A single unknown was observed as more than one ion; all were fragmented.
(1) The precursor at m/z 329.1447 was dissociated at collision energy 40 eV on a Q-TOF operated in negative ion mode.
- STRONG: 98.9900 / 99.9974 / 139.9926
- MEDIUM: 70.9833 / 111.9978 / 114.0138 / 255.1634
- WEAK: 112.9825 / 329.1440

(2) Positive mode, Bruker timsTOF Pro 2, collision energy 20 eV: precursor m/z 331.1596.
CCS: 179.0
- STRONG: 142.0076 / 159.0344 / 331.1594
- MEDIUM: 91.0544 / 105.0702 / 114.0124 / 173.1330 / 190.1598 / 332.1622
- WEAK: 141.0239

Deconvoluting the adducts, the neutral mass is 330.1520 from 329.1447 as [M-H]-; 330.1523 from 331.1596 as [M+H]+.
Formula: C17H22N4OS
Fragments: from the [M+H]+ precursor, 190.1598 C13H20N+; 173.1330 C13H17+; 159.0344 C4H7N4OS+; 142.0076 C4H4N3OS+; 91.0544 C7H7+
Name: N-(2-benzylcyclohexyl)-2-(4H-1,2,4-triazol-3-ylsulfanyl)acetamide
Smiles: O=C(CSc1nnc[nH]1)NC1CCCCC1Cc1ccccc1
